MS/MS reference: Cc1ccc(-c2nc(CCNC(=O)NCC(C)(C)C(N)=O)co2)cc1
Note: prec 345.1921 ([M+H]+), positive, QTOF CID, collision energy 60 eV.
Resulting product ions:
72.081 18 C4H10N+
91.055 43 C7H7+
98.061 10 C5H8NO+
100.076 25 C5H10NO+
115.054 7
116.063 10
117.070 14
118.066 100 C8H8N+
119.050 74
129.071 7
131.086 37
143.074 12 C10H9N+
144.081 7 C10H10N+
158.097 38 C11H12N+
171.021 7
174.092 11 C11H12NO+
186.091 7 C12H12NO+
229.097 6 C13H13N2O2+
CCS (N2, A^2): 186.5
